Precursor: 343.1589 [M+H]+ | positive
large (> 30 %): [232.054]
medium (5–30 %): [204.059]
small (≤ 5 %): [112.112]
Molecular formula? C18H22N4OS
MS2 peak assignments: 232.054 C11H10N3OS+; 204.059 C10H10N3S+
SMILES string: Cc1ccc(-n2cnnc2SCC(=O)N2CCC(C3CC3)C2)cc1
Instrument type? Orbitrap ID-X
Which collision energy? NCE 30%
